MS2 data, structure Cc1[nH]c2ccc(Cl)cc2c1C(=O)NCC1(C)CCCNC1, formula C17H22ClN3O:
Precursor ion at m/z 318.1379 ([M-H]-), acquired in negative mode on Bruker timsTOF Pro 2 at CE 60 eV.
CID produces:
strong (>30%): 164.0271
medium (5-30%): 128.0513 163.0199 189.0232
